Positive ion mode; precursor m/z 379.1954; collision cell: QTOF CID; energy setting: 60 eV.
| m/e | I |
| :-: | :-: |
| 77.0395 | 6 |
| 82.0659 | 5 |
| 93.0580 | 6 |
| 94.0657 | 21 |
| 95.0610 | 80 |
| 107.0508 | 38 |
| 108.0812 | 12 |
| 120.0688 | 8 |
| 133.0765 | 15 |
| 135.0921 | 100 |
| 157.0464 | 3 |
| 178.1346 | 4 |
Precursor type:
[M+H]+
MolecularFormula:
C19H24F2N4O2
Top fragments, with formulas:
135.0921 C8H11N2+, 133.0765 C8H9N2+, 108.0812 C7H10N+
Unsaturation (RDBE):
9
Can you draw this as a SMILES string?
c1cc(OC(F)F)ccc1CNC(=O)CN1CCC(Cc2cnn(C)c2)C1
